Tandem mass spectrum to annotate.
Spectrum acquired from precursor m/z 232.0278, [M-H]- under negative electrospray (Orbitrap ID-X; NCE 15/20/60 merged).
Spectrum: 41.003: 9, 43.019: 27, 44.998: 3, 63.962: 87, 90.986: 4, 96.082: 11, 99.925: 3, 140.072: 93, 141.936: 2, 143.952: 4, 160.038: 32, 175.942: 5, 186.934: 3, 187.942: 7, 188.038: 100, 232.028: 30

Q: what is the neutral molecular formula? C8H11NO5S
Assigned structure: CC1(C)C(C(=O)O)N2C(=O)CC2S1(=O)=O
What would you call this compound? Sulbactam
